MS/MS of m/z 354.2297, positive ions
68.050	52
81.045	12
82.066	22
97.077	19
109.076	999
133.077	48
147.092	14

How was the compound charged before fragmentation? [M+H]+. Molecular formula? C20H27N5O. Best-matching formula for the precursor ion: C20H28N5O+. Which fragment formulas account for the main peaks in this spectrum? 133.077 C8H9N2+, 109.076 C6H9N2+. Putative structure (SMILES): Cc1nn(C)cc1CNC(=O)C1C2CCC1(c1ccnn1C1CCC1)C2. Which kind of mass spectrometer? Bruker timsTOF Pro 2. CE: 60 eV. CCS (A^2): 191.9.
